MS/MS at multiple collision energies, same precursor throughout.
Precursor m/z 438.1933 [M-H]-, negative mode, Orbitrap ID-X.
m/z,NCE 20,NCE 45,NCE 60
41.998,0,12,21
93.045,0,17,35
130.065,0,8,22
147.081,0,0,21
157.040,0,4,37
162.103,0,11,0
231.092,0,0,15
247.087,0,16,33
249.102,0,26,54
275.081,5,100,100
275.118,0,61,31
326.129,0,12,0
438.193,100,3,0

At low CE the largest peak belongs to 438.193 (C26H24N5O2-); by high CE, 275.081 (C17H11N2O2-) is largest.
Q: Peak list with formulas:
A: 326.129 C21H16N3O-; 275.081 C17H11N2O2-; 249.102 C16H13N2O-; 247.087 C16H11N2O-; 231.092 C16H11N2-; 162.103 C9H12N3-; 157.040 C9H5N2O-; 130.065 C9H8N-
Q: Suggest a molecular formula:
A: C26H25N5O2
Q: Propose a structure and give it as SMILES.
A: Cc1cccc(C(=O)Nc2c(C(=O)N3CCN(c4ccccn4)CC3)[nH]c3ccccc23)c1
